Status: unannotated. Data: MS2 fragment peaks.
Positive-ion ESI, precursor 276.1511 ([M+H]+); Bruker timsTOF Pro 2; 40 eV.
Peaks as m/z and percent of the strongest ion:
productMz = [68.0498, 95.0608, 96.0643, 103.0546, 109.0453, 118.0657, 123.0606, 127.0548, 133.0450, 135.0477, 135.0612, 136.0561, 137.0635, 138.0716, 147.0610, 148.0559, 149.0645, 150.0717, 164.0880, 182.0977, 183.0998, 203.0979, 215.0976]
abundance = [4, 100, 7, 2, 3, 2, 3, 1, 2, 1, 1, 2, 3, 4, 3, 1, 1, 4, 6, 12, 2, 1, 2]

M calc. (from [M+H]+): 276.1511 - 1.0073 = 275.1438 Da
12 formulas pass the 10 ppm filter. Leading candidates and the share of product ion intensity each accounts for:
C15H18FN3O +1.6 ppm, 95%
C12H19F2N3O2 -2.6 ppm, 83%
C8H15F2N9 +7.2 ppm, 84%
C10H21N5O2S +8.1 ppm, 75%
The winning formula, C15H18FN3O, shows a +1.6 ppm deviation and RDBE 8.
Major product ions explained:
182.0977 C10H13FNO+, loss of C5H6N2
164.0880 C10H11FN+, loss of C5H8N2O
138.0716 C8H9FN+, loss of C7H10N2O
95.0608 C5H7N2+, loss of C10H12FNO
68.0498 C4H6N+, loss of C11H13FN2O
Explained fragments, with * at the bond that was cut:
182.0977 *N1CCOC(c2cccc(F)c2)C1
95.0608 *Cc1n[nH]cc1C
Answer: C15H18FN3O, Cc1c[nH]nc1CN1CCOC(c2cccc(F)c2)C1
